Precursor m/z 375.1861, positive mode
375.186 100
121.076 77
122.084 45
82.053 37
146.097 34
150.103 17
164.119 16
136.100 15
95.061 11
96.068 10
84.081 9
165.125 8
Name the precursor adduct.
[M+H]+
Anyone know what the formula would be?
C19H26N4O2S
PRECURSOR_FORMULA:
C19H27N4O2S+
Exercise: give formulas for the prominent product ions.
164.119 C9H14N3+; 150.103 C8H12N3+; 146.097 C10H12N+; 136.100 C8H12N2+; 122.084 C7H10N2+; 121.076 C7H9N2+; 95.061 C5H7N2+; 82.053 C4H6N2+
Functional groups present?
aniline nitrogen; sulfonamide; benzene ring; imidazole
Canonical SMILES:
CN1CCCc2ccc(S(=O)(=O)N(C)CC3CCc4nccn4C3)cc21
MS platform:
Bruker timsTOF Pro 2
Which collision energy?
40 eV
Collision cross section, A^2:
190.8
